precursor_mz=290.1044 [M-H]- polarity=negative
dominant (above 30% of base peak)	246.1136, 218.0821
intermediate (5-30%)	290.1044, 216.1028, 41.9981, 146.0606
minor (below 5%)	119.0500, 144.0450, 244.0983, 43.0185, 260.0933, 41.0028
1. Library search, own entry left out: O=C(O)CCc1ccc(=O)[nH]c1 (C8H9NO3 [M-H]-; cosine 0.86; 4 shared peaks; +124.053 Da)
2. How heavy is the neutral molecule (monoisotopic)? 291.1107
3. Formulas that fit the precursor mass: C10H20F3NO3S (+0.3 ppm), C10H18ClF4N3 (-3.0 ppm), C15H17NO5 (+3.4 ppm), C13H19F2NO2S (+4.2 ppm), C9H19F2NO7 (-4.4 ppm); 15 CHNOPSFCl formulas within 5 ppm
4. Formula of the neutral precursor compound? C15H17NO5
5. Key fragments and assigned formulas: 246.1136 C14H16NO3-; 218.0821 C12H12NO3-; 216.1028 C13H14NO2-
6. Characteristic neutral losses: CO2 (carbon dioxide) to 246.1136
7. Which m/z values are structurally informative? 41.9981 = cyanate
8. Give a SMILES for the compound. O=C(NC(C(=O)O)c1ccc2c(c1)CCO2)C1CCCO1
9. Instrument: Orbitrap ID-X
10. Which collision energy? merged NCE 15/20/60
